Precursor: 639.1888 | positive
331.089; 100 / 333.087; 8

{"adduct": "[2M+Na]+", "formula": "C15H17FN2O2S", "rdbe": "8", "instrument": "Bruker timsTOF Pro 2", "collision_energy": "20 eV", "ccs": "238.3"}
